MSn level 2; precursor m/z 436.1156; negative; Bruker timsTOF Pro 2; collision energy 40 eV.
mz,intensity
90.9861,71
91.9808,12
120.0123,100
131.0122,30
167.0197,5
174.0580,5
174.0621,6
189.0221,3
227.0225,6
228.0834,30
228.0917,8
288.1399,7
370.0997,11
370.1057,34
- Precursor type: [M+HCOO]-
- Mass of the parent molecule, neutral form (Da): 391.1177
- Assigned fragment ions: 131.0122 C6H2F3-, 120.0123 C3H6NO2S-, 91.9808 CH2NO2S-, 90.9861 C2H3O2S-
- Which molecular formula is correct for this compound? C16H20F3N3O3S
- Present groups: sulfonamide; urea; benzene ring; piperidine; aryl fluoride
- SMILES: C1CC(N2CCCS2(=O)=O)CCN1C(=O)NCc1c(F)cc(F)cc1F
- Title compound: 4-(1,1-dioxo-1lambda6,2-thiazolidin-2-yl)-N-[(2,4,6-trifluorophenyl)methyl]piperidine-1-carboxamide
